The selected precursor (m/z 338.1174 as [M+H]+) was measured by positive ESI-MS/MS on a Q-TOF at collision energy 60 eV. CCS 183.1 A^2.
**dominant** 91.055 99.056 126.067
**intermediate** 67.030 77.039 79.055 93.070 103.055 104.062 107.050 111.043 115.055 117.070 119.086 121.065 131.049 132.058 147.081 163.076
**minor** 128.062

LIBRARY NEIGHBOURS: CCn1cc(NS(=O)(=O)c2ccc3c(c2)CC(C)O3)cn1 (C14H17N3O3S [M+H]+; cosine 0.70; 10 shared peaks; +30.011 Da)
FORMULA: C15H19N3O4S
PRECURSOR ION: C15H20N3O4S+
FRAGMENTS: 126.067 C5H8N3O+, 119.086 C9H11+, 117.070 C9H9+, 107.050 C7H7O+, 104.062 C8H8+, 99.056 C4H7N2O+, 91.055 C7H7+, 67.030 C3H3N2+
DIAGNOSTIC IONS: 91.055 = benzyl/tropylium; 77.039 = phenyl
SMILES: COc1cc(NS(=O)(=O)c2ccc3c(c2)CC(C)(C)O3)n(C)n1
